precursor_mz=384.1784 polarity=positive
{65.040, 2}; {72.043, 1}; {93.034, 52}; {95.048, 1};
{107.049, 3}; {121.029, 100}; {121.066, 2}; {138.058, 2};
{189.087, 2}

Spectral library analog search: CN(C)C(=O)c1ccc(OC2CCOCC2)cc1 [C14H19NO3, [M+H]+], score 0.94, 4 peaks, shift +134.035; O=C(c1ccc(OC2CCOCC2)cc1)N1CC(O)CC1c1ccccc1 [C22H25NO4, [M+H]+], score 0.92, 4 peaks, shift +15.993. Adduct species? [M+Na]+. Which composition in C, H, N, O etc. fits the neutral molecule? C20H27NO5. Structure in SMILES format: O=C(O)CCN(C(=O)c1cccc(OC2CCCC2)c1)C1CCOCC1. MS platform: Bruker timsTOF Pro 2. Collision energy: 60 eV. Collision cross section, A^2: 203.2.
